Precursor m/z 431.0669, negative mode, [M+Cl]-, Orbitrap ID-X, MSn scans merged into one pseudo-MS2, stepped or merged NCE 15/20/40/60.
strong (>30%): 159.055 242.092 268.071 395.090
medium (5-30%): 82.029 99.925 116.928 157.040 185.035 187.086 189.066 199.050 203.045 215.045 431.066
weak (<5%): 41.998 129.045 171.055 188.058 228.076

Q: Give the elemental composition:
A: C20H17ClN4O3
Q: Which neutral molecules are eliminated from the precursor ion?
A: ClH (hydrogen chloride) to 395.090
Q: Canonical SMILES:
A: O=C(Cn1c(=O)cnc2cc(C(=O)NC3CC3)ccc21)Nc1ccc(Cl)cc1
